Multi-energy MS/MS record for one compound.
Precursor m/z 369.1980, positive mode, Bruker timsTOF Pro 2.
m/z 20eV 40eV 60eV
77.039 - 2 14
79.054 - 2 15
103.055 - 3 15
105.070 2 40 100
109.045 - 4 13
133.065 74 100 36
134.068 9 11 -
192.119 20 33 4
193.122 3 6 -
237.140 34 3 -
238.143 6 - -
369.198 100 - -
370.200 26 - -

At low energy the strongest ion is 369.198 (C22H26FN2O2+), but at high energy 105.070 (C8H9+) outgrows it.
{"adduct": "[M+H]+", "fragments": "237.140 C13H18FN2O+, 192.119 C12H15FN+, 133.065 C9H9O+, 109.045 C7H6F+, 105.070 C8H9+, 103.055 C8H7+, 79.054 C6H7+, 77.039 C6H5+", "formula": "C22H25FN2O2", "smiles": "C1(Cc2ccc(F)cc2)CCCN1CC(=O)NC1CCOc2ccccc21"}
